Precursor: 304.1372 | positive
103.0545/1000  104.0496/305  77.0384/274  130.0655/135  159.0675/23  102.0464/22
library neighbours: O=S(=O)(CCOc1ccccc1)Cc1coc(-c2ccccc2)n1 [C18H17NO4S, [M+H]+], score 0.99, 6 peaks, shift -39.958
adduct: [M+H]+
neutral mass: 303.1293
formula: C17H21NO2S
diagnostic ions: 77.0384 = phenyl
smiles: C1CCCCC1CS(=O)Cc1coc(-c2ccccc2)n1
instrument: Bruker timsTOF Pro 2
collision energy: 60 eV
ccs: 174.4
